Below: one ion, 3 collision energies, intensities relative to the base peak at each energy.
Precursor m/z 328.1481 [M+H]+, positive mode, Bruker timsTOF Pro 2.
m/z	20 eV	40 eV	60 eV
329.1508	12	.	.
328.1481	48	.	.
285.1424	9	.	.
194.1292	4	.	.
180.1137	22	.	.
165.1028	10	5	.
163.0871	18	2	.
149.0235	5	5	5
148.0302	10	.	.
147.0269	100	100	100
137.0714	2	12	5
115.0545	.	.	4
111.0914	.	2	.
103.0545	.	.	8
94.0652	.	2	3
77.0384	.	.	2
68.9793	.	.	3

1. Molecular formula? C18H21N3OS
2. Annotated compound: N-[(1-benzothiophen-3-yl)methyl]-3-(2,5-dihydro-1H-pyrrol-1-yl)pyrrolidine-1-carboxamide
3. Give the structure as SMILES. O=C(NCc1csc2ccccc12)N1CCC(N2CC=CC2)C1
